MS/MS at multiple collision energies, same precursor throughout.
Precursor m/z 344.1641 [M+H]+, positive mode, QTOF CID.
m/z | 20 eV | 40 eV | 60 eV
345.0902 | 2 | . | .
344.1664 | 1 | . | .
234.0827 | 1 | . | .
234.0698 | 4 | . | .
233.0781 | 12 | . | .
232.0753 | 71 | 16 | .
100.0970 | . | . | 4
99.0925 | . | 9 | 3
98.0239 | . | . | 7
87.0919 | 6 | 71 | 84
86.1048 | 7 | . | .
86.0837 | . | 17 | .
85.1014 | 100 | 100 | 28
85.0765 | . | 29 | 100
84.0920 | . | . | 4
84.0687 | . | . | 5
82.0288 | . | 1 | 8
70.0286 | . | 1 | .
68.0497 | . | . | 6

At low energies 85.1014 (C6H13+) dominates the spectrum; 85.0765 (C4H9N2+) does so at high energies.
- Major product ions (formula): 232.0753 C8H14N3O3S+; 87.0919 C4H11N2+; 86.0837 C4H10N2+; 85.1014 C6H13+; 85.0765 C4H9N2+
- Composition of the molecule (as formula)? C15H25N3O4S
- Write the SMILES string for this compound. CC(C)C(C)(C)C(=O)N1CCN(S(=O)(=O)Cc2ccon2)CC1
